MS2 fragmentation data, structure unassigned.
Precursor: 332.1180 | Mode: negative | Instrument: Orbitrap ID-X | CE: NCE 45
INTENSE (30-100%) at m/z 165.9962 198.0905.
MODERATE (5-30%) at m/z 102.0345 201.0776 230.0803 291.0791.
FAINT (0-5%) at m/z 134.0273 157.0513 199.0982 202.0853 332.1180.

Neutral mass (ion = [M-H]-): 332.1180 + 1.0073 = 333.1253 Da.
5 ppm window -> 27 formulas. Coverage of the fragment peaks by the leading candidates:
C14H23NO6S +2.0 ppm, 61%
C15H19N5O2S -2.0 ppm, 98%
C9H18F3N5O5 -2.2 ppm, 82%
C10H22F2N3O5P -3.7 ppm, 82%
Formula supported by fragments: C15H19N5O2S, -2.0 ppm, RDBE 9.
Here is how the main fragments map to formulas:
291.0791 C12H13N5O2S-, loss of C3H5
198.0905 C11H10N4-, loss of C4H8NO2S
165.9962 C7H4NO2S-, loss of C8H14N4
134.0273 C4H8NO2S-, loss of C11H10N4
So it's C=CCNc1n[nH]c(-c2cccc(S(=O)(=O)N3CCCC3)c2)n1, which fits C15H19N5O2S.
